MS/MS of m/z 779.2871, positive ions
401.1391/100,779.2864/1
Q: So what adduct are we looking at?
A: [2M+Na]+
Q: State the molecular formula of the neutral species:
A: C21H19FN4O2
Q: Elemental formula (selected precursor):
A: C42H38F2N8NaO4+
Q: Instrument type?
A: Bruker timsTOF Pro 2
Q: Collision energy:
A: stepped 20/40/60 eV
Q: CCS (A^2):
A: 276.9
